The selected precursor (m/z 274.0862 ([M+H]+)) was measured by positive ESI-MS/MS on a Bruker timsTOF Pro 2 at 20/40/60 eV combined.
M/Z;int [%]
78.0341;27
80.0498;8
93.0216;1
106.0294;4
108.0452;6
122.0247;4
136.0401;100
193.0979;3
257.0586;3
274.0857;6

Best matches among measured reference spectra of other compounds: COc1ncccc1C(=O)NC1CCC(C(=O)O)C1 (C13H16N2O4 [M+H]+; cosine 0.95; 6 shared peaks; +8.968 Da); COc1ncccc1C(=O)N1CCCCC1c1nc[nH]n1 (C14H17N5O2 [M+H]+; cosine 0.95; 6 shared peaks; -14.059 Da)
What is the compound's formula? C10H15N3O4S
Key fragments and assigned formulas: 136.0401 C7H6NO2+, 80.0498 C5H6N+, 78.0341 C5H4N+
Annotated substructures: amide, methoxy, sulfonamide, pyridine
What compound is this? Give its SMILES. COc1ncccc1C(=O)NCC(C)S(N)(=O)=O
